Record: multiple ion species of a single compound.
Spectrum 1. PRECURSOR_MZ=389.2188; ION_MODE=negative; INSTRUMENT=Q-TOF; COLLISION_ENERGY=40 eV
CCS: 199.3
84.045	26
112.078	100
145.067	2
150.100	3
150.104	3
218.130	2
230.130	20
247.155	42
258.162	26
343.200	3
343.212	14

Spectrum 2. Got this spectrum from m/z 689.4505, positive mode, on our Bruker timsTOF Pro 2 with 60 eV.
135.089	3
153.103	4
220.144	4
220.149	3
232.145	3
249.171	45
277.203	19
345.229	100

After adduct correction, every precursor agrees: 344.2206 from 389.2188 as [M+HCOO]-, 344.2216 from 689.4505 as [2M+H]+.
Chemical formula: C19H28N4O2. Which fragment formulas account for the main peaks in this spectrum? from the [M+HCOO]- precursor, 258.162 C15H20N3O-; 247.155 C13H19N4O-; 230.130 C13H16N3O-; 112.078 C6H10NO-; 84.045 C4H6NO-. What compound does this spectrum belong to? N-{[(3R,4S)-1-(2-cyclobutylacetyl)-4-(1-methyl-1H-imidazol-5-yl)pyrrolidin-3-yl]methyl}cyclopropanecarboxamide. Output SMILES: Cn1cncc1C1CN(C(=O)CC2CCC2)CC1CNC(=O)C1CC1.
